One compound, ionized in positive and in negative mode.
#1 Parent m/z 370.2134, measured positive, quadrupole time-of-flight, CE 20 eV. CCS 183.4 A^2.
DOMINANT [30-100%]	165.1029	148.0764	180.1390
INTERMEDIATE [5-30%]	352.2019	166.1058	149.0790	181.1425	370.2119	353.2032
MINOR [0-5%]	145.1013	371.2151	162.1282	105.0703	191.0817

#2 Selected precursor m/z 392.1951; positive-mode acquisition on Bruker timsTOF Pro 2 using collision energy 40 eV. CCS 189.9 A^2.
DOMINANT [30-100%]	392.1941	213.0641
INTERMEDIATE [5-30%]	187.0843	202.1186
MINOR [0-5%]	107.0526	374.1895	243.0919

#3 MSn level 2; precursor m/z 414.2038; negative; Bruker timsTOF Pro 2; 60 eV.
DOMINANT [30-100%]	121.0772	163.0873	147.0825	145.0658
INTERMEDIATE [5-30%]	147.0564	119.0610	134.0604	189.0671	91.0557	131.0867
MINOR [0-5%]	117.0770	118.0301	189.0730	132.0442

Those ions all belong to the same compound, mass 369.2061 from 370.2134 as [M+H]+, 369.2059 from 392.1951 as [M+Na]+, 369.2056 from 414.2038 as [M+HCOO]-.
Q: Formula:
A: C21H27N3O3
Q: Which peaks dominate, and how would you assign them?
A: from the [M+H]+ precursor, 352.2019 C21H26N3O2+; 180.1390 C11H18NO+; 165.1029 C9H13N2O+; 148.0764 C9H10NO+; 145.1013 C11H13+
Q: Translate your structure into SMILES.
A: CC(=O)Nc1cccc(CNC(=O)NCC(CO)Cc2ccc(C)cc2)c1
